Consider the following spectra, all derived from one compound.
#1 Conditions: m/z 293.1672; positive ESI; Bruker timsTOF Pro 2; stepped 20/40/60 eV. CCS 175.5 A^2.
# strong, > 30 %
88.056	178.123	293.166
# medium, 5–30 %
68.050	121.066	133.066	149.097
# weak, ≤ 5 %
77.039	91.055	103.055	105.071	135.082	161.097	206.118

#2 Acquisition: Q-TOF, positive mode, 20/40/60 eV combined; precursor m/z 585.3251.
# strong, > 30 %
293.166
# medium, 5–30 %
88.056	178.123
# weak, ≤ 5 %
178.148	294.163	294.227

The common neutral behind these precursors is 292.1599 from 293.1672 as [M+H]+; 292.1589 from 585.3251 as [2M+H]+.
1. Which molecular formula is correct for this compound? C16H21FN2O2
2. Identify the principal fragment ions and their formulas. from the [M+H]+ precursor, 88.056 C4H7FN+; 68.050 C4H6N+
3. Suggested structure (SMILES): CCOc1ccc2c(c1)CN(C(=O)C1CC(F)CN1)CC2
